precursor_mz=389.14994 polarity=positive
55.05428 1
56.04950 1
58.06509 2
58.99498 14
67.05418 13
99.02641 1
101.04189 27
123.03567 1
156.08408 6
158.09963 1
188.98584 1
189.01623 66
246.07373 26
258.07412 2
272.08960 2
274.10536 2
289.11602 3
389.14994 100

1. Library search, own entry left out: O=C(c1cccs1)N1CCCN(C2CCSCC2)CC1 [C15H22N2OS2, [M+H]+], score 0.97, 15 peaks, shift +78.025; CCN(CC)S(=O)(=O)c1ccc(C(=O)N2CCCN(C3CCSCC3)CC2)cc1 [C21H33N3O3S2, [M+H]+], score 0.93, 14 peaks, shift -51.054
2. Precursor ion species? [M+H]+
3. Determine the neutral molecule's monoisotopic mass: 388.1432
4. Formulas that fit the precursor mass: C18H23F3N2O2S (-1.5 ppm), C11H23F2N6O5P (-2.3 ppm), C13H26FN2O8P (+4.1 ppm); 65 CHNOPSFCl formulas within 5 ppm
5. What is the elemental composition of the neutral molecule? C18H23F3N2O2S
6. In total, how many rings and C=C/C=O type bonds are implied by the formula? 7
7. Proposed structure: O=C(c1ccc(OC(F)(F)F)cc1)N1CCCN(C2CCSCC2)CC1
8. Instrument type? Orbitrap ID-X
9. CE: NCE 20/45/60 merged
